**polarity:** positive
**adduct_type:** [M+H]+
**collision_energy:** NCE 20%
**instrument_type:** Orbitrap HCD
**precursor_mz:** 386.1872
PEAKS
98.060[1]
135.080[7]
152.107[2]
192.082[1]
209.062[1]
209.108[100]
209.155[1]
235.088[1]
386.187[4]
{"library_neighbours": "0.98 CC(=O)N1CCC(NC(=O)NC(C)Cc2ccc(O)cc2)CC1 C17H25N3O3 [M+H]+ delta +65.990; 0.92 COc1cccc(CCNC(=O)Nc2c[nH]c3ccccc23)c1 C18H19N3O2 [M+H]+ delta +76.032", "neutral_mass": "385.1802", "candidate_formulas": "C21H24FN3O3 (-0.6 ppm), C15H25FN7O2P (+2.0 ppm), C14H29F2N5OS2 (+4.6 ppm); 39 CHNOPSFCl formulas within 5 ppm", "formula": "C21H24FN3O3", "fragments": "209.108 C11H14FN2O+; 135.080 C9H11O+", "smiles": "COc1ccc(CCNC(=O)NCC2CC(=O)N(c3ccc(F)cc3)C2)cc1"}
